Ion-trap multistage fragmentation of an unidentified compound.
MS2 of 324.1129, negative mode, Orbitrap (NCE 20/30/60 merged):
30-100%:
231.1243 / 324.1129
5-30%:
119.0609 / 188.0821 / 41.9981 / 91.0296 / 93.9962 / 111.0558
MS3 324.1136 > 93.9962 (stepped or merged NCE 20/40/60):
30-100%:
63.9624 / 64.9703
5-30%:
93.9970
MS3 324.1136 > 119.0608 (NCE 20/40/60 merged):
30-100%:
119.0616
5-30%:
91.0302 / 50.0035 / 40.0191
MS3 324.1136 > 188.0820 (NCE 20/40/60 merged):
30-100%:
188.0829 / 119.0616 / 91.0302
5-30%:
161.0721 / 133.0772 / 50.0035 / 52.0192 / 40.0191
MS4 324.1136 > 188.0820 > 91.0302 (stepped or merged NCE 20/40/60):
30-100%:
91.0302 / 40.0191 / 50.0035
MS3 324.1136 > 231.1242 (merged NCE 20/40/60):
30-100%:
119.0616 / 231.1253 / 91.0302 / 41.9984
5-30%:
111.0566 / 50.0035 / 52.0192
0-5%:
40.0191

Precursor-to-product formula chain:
C13H18N5O3S- -(C12H14N4O)-> CH4NO2S-
C13H18N5O3S- -(C6H11N3O3S)-> C7H7N2-
C13H18N5O3S- -(CH3NO2S)-> C12H15N4O-
adduct: [M-H]-
formula: C13H19N5O3S
smiles: CNS(=O)(=O)N1CCN(C(=O)c2ccnc(C3CC3)n2)CC1
